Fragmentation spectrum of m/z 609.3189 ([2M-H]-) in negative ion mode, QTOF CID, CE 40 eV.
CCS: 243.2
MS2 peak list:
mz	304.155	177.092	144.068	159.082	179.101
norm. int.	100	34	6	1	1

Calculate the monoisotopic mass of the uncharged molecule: 305.1627. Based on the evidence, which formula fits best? C17H23NO4. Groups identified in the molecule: carboxylic acid; amide; benzene ring; morpholine. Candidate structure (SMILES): Cc1ccccc1C(C)CC(=O)N1CCOC(CC(=O)O)C1.
